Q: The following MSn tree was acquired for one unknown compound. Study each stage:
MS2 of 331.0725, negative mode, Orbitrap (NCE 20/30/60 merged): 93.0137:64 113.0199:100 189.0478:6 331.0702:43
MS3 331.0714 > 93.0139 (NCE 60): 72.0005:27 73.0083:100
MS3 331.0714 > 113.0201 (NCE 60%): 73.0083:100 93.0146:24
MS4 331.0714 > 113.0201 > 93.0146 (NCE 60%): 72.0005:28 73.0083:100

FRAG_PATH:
C17H13F2N2OS- -(C11H11FN2OS)-> C6H2F-
C17H13F2N2OS- -(C11H10N2OS)-> C6H3F2- -(FH)-> C6H2F-
1. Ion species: [M-H]-
2. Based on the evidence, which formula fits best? C17H14F2N2OS
3. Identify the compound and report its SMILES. CC1CCc2sc(NC(=O)c3c(F)cccc3F)c(C#N)c2C1
4. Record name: N-(3-cyano-5-methyl-4,5,6,7-tetrahydro-1-benzothiophen-2-yl)-2,6-difluorobenzamide
